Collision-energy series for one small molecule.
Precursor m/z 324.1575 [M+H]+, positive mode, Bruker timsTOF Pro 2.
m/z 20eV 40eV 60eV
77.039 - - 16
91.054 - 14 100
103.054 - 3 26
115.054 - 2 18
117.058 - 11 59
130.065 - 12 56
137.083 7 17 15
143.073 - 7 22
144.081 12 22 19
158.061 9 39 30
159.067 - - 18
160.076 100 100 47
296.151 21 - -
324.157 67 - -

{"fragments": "159.067 C8H7N4+, 137.083 C6H9N4+, 91.054 C7H7+, 77.039 C6H5+", "formula": "C16H17N7O", "name": "4-{2-methyl-5H,6H,7H,8H-[1,2,4]triazolo[1,5-a]pyrazine-7-carbonyl}-1-(3-methylphenyl)-1H-1,2,3-triazole", "smiles": "Cc1cccc(-n2cc(C(=O)N3CCn4nc(C)nc4C3)nn2)c1"}
